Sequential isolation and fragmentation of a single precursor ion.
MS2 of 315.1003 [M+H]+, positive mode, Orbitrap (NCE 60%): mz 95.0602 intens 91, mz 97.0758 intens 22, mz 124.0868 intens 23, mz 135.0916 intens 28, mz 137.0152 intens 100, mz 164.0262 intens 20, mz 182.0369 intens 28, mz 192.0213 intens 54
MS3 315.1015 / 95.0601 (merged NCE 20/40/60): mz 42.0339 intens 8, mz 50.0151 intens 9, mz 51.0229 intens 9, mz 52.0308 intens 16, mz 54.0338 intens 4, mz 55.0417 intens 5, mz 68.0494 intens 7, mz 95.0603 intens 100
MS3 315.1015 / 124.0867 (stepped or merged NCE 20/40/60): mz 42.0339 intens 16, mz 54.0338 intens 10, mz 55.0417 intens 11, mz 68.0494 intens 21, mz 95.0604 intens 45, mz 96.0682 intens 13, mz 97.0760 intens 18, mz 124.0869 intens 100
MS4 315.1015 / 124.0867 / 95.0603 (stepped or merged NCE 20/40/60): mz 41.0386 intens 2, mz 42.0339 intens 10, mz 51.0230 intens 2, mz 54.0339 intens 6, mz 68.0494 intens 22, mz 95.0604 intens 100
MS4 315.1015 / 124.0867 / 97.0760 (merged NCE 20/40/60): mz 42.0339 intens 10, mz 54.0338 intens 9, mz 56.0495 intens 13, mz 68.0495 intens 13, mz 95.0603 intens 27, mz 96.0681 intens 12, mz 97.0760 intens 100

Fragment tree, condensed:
C16H16ClN4O+, minus C11H9ClN2O gives C5H7N2+
C16H16ClN4O+, minus C10H6ClNO gives C6H10N3+, minus CH3N gives C5H7N2+
C16H16ClN4O+, minus C10H6ClNO gives C6H10N3+, minus CHN gives C5H9N2+
formula	C16H15ClN4O
smiles	Cc1cc(Cl)cc2cc(C(=O)N3Cc4cnn(C)c4C3)[nH]c12
